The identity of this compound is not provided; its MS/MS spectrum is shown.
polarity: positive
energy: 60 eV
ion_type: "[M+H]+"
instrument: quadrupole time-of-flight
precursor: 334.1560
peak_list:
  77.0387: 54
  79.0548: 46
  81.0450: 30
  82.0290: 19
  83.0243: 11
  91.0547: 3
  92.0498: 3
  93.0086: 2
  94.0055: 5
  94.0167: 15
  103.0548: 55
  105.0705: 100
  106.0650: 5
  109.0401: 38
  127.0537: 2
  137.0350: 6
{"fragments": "105.0705 C8H9+, 103.0548 C8H7+, 77.0387 C6H5+", "diagnostic_ions": "91.0547 = benzyl/tropylium; 77.0387 = phenyl", "formula": "C20H19N3O2", "smiles": "n1nc(OC)ccc1C(=O)N(CCc1ccccc1)c1ccccc1", "name": "6-methoxy-N-phenyl-N-(2-phenylethyl)pyridazine-3-carboxamide"}
